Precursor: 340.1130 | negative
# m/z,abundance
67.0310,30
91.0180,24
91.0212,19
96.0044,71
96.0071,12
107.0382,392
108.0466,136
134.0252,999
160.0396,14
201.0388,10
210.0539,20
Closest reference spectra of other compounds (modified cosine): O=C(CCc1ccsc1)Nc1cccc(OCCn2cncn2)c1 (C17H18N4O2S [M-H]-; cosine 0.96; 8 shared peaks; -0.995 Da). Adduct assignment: [M-H]-. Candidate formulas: C18H19N3O2S (+1.4 ppm), C17H21ClFNO3 (+2.6 ppm), C7H19ClF3N7O3 (+3.7 ppm), C7H16F5N7O3 (-9.4 ppm); 64 CHNOPSFCl formulas within 10 ppm. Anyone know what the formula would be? C18H19N3O2S. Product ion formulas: 134.0252 C7H4NO2-; 108.0466 C6H6NO-; 107.0382 C6H5NO-; 96.0044 C5H4S-. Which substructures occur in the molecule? amide; benzene ring; thiophene; imidazole. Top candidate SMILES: O=C(CCc1ccsc1)Nc1cccc(OCCn2ccnc2)c1. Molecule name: N-{3-[2-(1H-imidazol-1-yl)ethoxy]phenyl}-3-(thiophen-3-yl)propanamide. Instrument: Bruker timsTOF Pro 2. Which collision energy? 60 eV. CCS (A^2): 187.0.
